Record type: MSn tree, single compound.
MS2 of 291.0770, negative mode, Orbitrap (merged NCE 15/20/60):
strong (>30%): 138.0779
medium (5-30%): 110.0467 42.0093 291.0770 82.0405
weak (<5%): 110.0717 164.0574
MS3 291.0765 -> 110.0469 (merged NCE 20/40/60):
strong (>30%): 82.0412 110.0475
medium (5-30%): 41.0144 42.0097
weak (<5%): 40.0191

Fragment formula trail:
C12H12ClN6O- -(C9H8ClNO)-> C3H4N5-
Question: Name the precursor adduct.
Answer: [M-H]-
Question: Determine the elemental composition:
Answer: C12H13ClN6O
Question: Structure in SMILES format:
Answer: O=C(Nc1cccc(Cl)c1)NC1(c2nn[nH]n2)CCC1
